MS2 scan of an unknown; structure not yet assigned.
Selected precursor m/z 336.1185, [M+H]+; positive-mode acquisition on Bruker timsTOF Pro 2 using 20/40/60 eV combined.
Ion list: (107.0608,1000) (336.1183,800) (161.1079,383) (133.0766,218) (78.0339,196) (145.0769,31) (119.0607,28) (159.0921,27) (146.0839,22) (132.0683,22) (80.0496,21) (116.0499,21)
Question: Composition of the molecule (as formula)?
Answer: C16H18FN3O2S
Question: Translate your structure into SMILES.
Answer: c1cccc(F)c1S(=O)(=O)NC1CCN(c2ccccn2)CC1
